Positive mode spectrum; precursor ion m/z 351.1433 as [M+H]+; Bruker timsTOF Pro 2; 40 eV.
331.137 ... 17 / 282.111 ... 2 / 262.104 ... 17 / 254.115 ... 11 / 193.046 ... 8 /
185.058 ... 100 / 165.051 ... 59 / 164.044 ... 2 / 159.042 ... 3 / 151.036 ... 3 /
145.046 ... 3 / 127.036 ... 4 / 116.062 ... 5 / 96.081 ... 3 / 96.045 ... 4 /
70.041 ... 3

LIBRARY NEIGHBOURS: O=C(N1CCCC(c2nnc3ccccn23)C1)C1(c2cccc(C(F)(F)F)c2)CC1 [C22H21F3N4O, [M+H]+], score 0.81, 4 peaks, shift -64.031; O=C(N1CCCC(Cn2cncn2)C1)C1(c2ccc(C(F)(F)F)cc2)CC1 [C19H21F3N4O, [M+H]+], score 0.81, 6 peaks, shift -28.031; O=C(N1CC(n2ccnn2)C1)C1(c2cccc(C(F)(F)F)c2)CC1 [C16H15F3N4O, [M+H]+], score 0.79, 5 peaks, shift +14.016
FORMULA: C17H17F3N4O
PRECURSOR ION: C17H18F3N4O+
SMILES: C1CC1(C(=O)N1CCC(n2cncn2)C1)c1ccc(C(F)(F)F)cc1
